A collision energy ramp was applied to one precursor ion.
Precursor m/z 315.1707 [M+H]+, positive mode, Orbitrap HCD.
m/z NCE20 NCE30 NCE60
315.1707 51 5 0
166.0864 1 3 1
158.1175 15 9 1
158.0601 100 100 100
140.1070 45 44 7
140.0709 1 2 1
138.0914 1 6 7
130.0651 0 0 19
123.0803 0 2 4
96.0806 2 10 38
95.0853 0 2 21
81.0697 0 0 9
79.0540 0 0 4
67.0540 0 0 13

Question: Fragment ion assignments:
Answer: 158.1175 C8H16NO2+, 158.0601 C10H8NO+, 140.1070 C8H14NO+, 130.0651 C9H8N+, 96.0806 C6H10N+, 95.0853 C7H11+, 67.0540 C5H7+
Question: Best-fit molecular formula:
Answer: C18H22N2O3
Question: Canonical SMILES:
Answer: Cc1[nH]c2ccccc2c1C(=O)N1CCCC(CCC(=O)O)C1
